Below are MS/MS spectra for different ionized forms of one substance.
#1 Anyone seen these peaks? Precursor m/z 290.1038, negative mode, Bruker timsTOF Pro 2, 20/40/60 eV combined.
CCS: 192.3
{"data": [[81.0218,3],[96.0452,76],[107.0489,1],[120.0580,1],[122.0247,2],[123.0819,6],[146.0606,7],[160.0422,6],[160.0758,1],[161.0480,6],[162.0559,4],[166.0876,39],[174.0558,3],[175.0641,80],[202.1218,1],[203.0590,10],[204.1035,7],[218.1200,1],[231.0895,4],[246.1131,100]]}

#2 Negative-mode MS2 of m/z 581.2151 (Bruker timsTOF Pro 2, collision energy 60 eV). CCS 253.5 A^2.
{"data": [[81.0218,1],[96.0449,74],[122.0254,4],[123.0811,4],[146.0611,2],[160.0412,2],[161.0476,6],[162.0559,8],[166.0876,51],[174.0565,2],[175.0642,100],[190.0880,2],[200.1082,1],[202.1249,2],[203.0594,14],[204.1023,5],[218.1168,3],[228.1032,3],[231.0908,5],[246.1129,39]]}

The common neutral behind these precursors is 291.1111 from 290.1038 as [M-H]-, 291.1112 from 581.2151 as [2M-H]-.
Proposed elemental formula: C15H17NO5
Major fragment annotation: from the [2M-H]- precursor, 246.1129 C14H16NO3-; 175.0642 C10H9NO2-; 166.0876 C9H12NO2-; 162.0559 C9H8NO2-; 96.0449 C5H6NO-
Enter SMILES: Cc1oc(C(C)C)cc1C(=O)NCc1ccc(C(=O)O)o1
